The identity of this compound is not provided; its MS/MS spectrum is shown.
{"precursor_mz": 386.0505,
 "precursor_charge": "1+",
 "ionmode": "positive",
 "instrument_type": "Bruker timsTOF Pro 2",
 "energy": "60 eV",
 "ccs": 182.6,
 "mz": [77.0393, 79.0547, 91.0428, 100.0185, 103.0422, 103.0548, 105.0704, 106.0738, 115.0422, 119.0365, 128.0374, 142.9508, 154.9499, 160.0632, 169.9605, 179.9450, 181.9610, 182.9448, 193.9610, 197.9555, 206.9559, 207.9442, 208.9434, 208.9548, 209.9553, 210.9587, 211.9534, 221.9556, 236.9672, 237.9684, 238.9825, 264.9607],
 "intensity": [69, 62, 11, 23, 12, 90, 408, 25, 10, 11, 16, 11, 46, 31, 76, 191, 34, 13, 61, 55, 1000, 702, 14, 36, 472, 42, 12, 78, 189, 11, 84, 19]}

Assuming [M+H]+, what neutral mass results? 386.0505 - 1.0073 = 385.0432 Da.
Allowing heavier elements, C18H16BrN3O2 fits at +1.6 ppm (RDBE 12).
Fragment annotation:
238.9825 C9H8BrN2O+, loss of C9H9NO
236.9672 C9H6BrN2O+, loss of C9H11NO
221.9556 C9H5BrNO+, loss of C9H12N2O
206.9559 C8H4BrN2+, loss of C10H13NO2
160.0632 C9H8N2O+, loss of C9H9BrNO
105.0704 C8H9+, loss of C10H8BrN3O2
103.0548 C8H7+, loss of C10H10BrN3O2
79.0547 C6H7+, loss of C12H10BrN3O2
77.0393 C6H5+, loss of C12H12BrN3O2; phenyl
Proposed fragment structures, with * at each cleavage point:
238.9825 *Cc1nc2ccc(Br)cc2c(=O)[nH]1
236.9672 *Cc1nc2ccc(Br)cc2c(=O)[nH]1
160.0632 *Cc1nc2ccc(*)cc2c(=O)[nH]1
105.0704 *CCc1ccccc1
Compound: 2-(6-bromo-4-oxo-3,4-dihydroquinazolin-2-yl)-N-(2-phenylethyl)acetamide. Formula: C18H16BrN3O2. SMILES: O=C(Cc1nc2ccc(Br)cc2c(=O)[nH]1)NCCc1ccccc1.
